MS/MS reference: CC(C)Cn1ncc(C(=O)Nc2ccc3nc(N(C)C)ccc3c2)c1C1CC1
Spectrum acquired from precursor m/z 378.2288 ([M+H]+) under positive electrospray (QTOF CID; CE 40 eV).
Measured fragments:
107.0613 (3), 135.0562 (8), 163.1234 (4), 171.0562 (2), 173.0960 (3), 187.1112 (4), 188.1189 (9), 189.1029 (7), 191.1187 (34), 199.0746 (3), 214.0979 (41), 320.1513 (3), 322.1672 (22), 334.1670 (3), 348.1825 (2), 378.2301 (100)
